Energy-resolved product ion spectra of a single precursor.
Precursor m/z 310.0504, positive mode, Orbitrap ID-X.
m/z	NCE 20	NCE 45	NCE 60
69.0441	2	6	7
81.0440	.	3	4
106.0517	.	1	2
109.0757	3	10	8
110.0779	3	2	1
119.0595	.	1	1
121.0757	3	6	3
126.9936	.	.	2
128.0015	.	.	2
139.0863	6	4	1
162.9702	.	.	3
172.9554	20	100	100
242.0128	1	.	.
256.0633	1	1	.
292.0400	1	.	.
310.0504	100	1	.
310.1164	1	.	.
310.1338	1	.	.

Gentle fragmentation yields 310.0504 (C14H14Cl2N3O+) as the main ion, while stronger fragmentation makes 172.9554 (C7H3Cl2O+) the main ion.
- Determine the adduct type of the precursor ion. [M+H]+
- Major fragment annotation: 172.9554 C7H3Cl2O+
- Best-fit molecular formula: C14H13Cl2N3O
- 2D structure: O=C(c1ccc(Cl)cc1Cl)N1CC(Cn2ccnc2)C1
